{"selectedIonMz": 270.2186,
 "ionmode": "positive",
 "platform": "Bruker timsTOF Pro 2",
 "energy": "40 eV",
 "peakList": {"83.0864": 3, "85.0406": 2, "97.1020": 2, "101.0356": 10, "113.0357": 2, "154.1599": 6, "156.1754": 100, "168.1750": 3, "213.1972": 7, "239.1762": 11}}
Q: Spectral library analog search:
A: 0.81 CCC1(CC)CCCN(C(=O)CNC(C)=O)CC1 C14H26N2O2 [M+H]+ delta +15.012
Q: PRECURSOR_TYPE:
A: [M+H]+
Q: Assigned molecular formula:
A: C14H27N3O2
Q: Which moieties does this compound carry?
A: amide; urea
Q: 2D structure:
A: N1(C(=O)CNC(=O)NC)CCCC(CC)(CC)CC1
